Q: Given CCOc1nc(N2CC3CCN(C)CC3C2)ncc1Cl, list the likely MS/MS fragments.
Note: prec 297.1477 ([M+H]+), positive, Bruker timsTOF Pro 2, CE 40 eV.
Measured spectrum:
peak 108.0809 / 0.208 = C7H10N+
peak 110.0967 / 0.638 = C7H12N+
peak 124.1127 / 0.447 = C8H14N+
peak 158.0120 / 0.963 = C5H5ClN3O+
peak 224.0581 / 0.625 = C10H11ClN3O+
peak 226.0707 / 1.000
peak 238.0743 / 0.261 = C11H13ClN3O+
peak 269.1151 / 0.597 = C12H18ClN4O+
peak 297.1473 / 0.281 = C14H22ClN4O+
